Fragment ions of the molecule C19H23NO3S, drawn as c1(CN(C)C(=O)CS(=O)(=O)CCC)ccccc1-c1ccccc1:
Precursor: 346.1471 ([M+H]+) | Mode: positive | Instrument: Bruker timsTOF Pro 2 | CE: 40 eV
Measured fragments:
+++ above 30% of base peak: [167.0862 [C13H11+]]
++ 5-30%: [152.0627 [C12H8+]; 165.0706 [C13H9+]]
CCS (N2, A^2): 176.7
